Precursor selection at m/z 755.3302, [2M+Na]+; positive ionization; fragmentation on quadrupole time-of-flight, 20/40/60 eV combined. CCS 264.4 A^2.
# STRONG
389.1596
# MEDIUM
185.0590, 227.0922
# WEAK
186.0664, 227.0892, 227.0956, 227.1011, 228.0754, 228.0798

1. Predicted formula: C20H22N4O3
2. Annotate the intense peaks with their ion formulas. 389.1596 C20H22N4NaO3+, 227.0922 C12H11N4O+
3. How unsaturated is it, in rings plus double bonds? 12
4. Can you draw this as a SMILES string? CCC(NC(=O)c1cc(C)nc2c1c(C)nn2C)(C(=O)O)c1ccccc1
